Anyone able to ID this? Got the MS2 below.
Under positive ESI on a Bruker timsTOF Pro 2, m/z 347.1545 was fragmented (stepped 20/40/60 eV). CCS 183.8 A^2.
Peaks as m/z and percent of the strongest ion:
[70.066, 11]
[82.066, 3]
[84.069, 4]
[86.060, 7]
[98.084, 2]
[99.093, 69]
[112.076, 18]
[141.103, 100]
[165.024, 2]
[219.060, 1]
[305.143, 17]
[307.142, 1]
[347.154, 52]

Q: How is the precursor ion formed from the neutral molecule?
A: [M+H]+
Q: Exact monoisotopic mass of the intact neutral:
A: 346.1463
Q: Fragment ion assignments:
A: 305.143 C15H21N4OS+, 141.103 C7H13N2O+, 112.076 C6H10NO+, 99.093 C5H11N2+, 86.060 C4H8NO+, 84.069 C4H8N2+, 82.066 C5H8N+, 70.066 C4H8N+
Q: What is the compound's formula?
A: C17H22N4O2S
Q: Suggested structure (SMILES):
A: CC(=O)N1CCN(CC(=O)NCCc2nc3ccccc3s2)CC1
